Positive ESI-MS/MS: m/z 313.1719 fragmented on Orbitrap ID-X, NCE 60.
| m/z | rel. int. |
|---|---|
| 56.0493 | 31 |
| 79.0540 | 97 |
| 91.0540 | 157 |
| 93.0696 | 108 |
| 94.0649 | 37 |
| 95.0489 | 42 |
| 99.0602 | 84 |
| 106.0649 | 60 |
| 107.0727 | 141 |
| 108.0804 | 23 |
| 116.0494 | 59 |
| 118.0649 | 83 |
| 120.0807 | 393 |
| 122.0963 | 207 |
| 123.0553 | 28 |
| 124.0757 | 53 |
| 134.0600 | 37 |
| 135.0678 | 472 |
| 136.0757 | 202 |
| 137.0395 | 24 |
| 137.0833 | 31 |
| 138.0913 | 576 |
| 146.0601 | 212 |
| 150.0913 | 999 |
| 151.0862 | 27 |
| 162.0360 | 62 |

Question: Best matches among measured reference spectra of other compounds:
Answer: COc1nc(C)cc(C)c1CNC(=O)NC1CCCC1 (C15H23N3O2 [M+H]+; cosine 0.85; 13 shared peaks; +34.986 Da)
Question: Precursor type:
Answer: [M+H]+
Question: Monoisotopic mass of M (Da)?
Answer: 312.1649
Question: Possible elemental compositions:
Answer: C16H22F2N2O2 (-1.0 ppm), C9H22F2N8S (-3.2 ppm), C11H20N8O3 (-3.9 ppm), C11H25FN4O3S (+4.8 ppm); 16 CHNOPSFCl formulas within 5 ppm
Question: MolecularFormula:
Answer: C16H22F2N2O2
Question: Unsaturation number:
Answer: 6
Question: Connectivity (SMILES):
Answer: COc1nc(C)cc(C)c1CNC(=O)C1CCC(F)(F)CC1
